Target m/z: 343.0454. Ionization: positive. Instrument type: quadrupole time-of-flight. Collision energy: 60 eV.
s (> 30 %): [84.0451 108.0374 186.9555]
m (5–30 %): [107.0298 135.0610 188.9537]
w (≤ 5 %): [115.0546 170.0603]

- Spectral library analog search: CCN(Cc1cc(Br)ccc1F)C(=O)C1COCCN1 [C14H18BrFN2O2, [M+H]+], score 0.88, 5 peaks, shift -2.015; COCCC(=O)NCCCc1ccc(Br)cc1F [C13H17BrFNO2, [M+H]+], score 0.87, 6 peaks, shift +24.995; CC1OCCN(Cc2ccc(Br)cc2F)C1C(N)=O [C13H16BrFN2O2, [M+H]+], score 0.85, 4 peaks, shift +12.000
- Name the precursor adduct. [M+H]+
- Formula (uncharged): C14H16BrFN2O2
- Predicted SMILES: CCC(NC(=O)C1CCC(=O)N1)c1cc(F)cc(Br)c1
- What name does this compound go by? N-[1-(3-bromo-5-fluorophenyl)propyl]-5-oxopyrrolidine-2-carboxamide
